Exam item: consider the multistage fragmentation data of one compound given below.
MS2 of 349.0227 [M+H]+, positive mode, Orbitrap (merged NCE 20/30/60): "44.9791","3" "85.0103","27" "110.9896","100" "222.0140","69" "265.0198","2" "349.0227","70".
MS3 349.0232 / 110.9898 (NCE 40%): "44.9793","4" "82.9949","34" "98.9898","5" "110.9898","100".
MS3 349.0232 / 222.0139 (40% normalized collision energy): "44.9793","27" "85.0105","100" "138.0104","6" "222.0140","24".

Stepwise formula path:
C16H14ClN2OS2+, minus C11H11ClN2S gives C5H3OS+
C16H14ClN2OS2+, minus C5H5NOS gives C11H9ClNS+
{"formula": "C16H13ClN2OS2", "smiles": "O=C(NCCc1csc(-c2ccc(Cl)cc2)n1)c1cccs1"}
